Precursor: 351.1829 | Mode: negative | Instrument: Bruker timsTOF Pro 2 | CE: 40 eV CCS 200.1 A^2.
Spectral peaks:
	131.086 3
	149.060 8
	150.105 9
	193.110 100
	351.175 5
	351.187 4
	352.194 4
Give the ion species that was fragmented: [M-H]-
What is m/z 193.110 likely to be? C9H13N4O-
Determine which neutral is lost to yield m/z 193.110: C11H10O
Which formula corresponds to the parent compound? C20H24N4O2
Groups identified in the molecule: amide; benzene ring; piperidine; imidazole
Structure, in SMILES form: CC1(c2ccccc2)CC1C(=O)N1CCC(c2nc(C(N)=O)c[nH]2)CC1
Name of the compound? rac-2-{1-[(1R,2S)-2-methyl-2-phenylcyclopropanecarbonyl]piperidin-4-yl}-1H-imidazole-4-carboxamide
